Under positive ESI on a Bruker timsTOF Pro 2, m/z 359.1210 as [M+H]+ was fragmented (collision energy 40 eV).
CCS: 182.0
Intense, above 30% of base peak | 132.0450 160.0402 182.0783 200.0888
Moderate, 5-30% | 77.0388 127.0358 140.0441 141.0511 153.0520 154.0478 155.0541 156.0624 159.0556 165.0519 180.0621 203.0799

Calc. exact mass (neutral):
358.1129
m/z 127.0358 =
C7H5F2+
Which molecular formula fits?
C19H16F2N2O3
SMILES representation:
O=C(Cc1noc2ccccc12)N1CCOC(c2ccc(F)cc2F)C1
